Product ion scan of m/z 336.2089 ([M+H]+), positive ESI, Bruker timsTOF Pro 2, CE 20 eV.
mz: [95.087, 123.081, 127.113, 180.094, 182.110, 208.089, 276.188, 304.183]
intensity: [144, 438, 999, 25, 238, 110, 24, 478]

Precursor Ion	C18H27FN3O2+
Fragments	304.183 C17H23FN3O+; 182.110 C9H13FN3+; 127.113 C8H15O+
Formula	C18H26FN3O2
Groups	amide, methoxy, aniline nitrogen, pyridine, piperazine, aryl fluoride
Smiles	C1(OC)(C(=O)N2CCN(c3cccc(F)n3)CC2)CCCCCC1
